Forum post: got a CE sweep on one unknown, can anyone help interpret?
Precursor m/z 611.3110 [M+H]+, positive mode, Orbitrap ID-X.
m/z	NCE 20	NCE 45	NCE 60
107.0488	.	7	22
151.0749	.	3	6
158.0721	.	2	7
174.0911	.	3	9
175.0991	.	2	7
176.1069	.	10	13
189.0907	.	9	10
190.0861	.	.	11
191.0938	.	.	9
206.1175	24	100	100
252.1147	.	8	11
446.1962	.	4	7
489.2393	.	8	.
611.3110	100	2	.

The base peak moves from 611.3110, C37H43N2O6+, at the lowest energy to 206.1175, C12H16NO2+, at the highest.
1. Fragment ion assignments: 252.1147 C17H16O2+, 206.1175 C12H16NO2+, 190.0861 C11H12NO2+, 189.0907 C12H13O2+, 176.1069 C11H14NO+, 107.0488 C7H7O+
2. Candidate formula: C37H42N2O6
3. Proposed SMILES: c1cc(CC2c3cc(Oc4cc(CC5c6cc(OC)c(OC)cc6CCN5C)ccc4O)c(OC)cc3CCN2C)ccc1O
4. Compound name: Liensinine
5. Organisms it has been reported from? Nelumbo nucifera
